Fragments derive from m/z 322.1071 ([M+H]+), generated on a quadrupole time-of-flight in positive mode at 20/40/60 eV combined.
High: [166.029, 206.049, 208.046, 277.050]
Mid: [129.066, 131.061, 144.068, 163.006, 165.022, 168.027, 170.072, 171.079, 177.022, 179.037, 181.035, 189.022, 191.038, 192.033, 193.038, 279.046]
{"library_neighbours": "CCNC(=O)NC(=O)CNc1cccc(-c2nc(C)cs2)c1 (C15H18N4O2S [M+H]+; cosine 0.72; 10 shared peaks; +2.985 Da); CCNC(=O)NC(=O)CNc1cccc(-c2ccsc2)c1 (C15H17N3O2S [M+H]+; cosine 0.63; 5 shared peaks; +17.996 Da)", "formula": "C14H16ClN5O2", "smiles": "CCNC(=O)NC(=O)CNc1cc(Cl)ccc1-n1cccn1"}
